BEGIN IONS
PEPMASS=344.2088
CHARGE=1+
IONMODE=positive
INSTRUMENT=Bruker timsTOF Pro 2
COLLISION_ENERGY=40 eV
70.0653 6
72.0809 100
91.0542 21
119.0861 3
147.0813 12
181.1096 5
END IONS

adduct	[M+H]+
formula	C18H25N5O2
smiles	CC(NC(=O)Nc1ccn(CCN(C)C)n1)C1COc2ccccc21
